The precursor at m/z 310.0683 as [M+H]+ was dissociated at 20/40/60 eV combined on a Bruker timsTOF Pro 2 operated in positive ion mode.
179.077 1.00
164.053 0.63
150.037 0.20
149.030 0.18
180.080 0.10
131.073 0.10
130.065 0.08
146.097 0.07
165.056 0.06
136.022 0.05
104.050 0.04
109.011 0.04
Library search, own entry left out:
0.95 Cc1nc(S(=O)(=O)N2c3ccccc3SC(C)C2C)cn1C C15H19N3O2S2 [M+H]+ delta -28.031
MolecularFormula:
C13H15N3O2S2
Annotated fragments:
179.077 C10H13NS+; 164.053 C9H10NS+; 150.037 C8H8NS+; 149.030 C8H7NS+; 146.097 C10H12N+; 136.022 C7H6NS+; 109.011 C6H5S+
Which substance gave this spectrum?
4-(1H-imidazole-4-sulfonyl)-2,3-dimethyl-3,4-dihydro-2H-1,4-benzothiazine
Canonical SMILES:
CC1Sc2ccccc2N(S(=O)(=O)c2c[nH]cn2)C1C
